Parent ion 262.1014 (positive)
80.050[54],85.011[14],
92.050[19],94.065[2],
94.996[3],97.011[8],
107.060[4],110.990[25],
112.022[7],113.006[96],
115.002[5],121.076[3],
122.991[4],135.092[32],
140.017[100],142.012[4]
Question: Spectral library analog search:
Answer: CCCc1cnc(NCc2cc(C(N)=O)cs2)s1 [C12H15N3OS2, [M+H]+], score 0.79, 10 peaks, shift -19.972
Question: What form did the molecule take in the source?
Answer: [M+H]+
Question: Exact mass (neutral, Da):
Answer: 261.0936
Question: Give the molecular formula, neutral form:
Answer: C13H15N3OS
Question: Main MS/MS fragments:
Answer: 140.017 C6H6NOS+, 135.092 C8H11N2+, 113.006 C5H5OS+, 110.990 C5H3OS+, 80.050 C5H6N+
Question: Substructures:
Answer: amide, tertiary amine, pyridine, thiophene
Question: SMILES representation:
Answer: CN(Cc1ccncc1)Cc1cc(C(N)=O)cs1
Question: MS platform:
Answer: Bruker timsTOF Pro 2
Question: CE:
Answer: 40 eV
Question: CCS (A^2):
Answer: 151.1
